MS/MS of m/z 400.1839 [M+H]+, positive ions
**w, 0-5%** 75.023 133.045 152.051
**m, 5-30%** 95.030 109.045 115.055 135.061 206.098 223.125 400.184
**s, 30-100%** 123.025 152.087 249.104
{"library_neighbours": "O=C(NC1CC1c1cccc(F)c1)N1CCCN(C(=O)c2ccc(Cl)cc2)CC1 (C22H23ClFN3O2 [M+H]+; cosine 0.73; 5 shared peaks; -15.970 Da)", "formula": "C22H23F2N3O2", "smiles": "O=C(NC1CCN(C(=O)c2ccccc2F)CC1)NC1CC1c1cccc(F)c1", "instrument": "Bruker timsTOF Pro 2", "collision_energy": "20/40/60 eV combined", "ccs": "192.4"}
